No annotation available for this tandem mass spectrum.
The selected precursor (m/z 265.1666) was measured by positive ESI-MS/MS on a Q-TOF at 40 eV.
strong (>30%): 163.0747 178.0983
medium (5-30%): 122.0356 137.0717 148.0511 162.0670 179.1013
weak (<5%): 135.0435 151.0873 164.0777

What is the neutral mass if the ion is [M+H]+? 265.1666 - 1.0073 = 264.1593 Da.
Elemental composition C13H20N4O2 (+2.6 ppm, RDBE 6), picked from 7 formulas within 10 ppm.
With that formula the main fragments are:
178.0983 C9H12N3O+, loss of morpholine (C4H9NO)
162.0670 C8H8N3O+, loss of C5H13NO
148.0511 C7H6N3O+, loss of C6H15NO
122.0356 C5H4N3O+, loss of C8H17NO
Substructures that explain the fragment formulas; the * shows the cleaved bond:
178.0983 *C(=O)Nc1cnc(C(C)(C)C)nc1
122.0356 *C(=O)Nc1cnc(*)nc1
What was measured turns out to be CC(C)(C)c1ncc(NC(=O)N2CCOCC2)cn1, i.e. C13H20N4O2.
